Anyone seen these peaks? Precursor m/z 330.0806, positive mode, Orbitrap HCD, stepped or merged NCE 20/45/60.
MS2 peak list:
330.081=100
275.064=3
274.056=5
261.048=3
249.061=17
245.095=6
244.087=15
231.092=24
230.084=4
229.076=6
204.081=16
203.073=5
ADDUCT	[M+H]+
NEUTRAL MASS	329.0735
PRECURSOR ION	C18H12N5S+
FORMULA	C18H11N5S
RDBE	16
SMILES	c1ccccc1-c1cc(-c2nn3cnnc3s2)c2ccccc2n1
